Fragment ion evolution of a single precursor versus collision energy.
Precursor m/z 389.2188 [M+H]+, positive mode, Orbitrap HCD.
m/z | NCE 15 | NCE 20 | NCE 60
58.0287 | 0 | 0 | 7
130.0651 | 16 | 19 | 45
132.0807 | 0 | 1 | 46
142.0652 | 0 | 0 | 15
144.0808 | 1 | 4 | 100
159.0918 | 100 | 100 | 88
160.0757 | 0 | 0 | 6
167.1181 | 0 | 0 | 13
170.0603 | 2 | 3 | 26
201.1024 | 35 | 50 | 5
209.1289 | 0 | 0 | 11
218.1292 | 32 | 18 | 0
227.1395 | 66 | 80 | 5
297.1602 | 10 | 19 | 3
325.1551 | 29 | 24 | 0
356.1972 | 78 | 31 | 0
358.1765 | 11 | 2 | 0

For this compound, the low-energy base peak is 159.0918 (C10H11N2+) and the high-energy base peak is 144.0808 (C10H10N+).
1. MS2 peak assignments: 358.1765 C19H24N3O4+, 356.1972 C20H26N3O3+, 325.1551 C19H21N2O3+, 297.1602 C18H21N2O2+, 227.1395 C11H19N2O3+, 218.1292 C12H16N3O+, 209.1289 C11H17N2O2+, 201.1024 C12H13N2O+
2. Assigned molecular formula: C20H28N4O4
3. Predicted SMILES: CNC(=O)C(Cc1c[nH]c2ccccc12)NC(=O)C(CC(=O)NO)CC(C)C
4. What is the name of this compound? Ilomastat
